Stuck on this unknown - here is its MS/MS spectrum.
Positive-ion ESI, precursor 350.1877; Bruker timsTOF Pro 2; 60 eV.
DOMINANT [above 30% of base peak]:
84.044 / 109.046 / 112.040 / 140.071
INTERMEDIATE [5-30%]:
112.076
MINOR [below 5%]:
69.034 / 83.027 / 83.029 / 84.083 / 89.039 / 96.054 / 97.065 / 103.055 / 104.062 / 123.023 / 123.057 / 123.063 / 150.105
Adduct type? [M+H]+
What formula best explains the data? C18H24FN3O3
What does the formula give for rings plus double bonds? 8
What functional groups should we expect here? imide, urea, benzene ring, aryl fluoride
Structure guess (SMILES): CC(C)(CNC(=O)NCCCN1C(=O)CCC1=O)c1ccccc1F
Name: 3-[3-(2,5-dioxopyrrolidin-1-yl)propyl]-1-[2-(2-fluorophenyl)-2-methylpropyl]urea
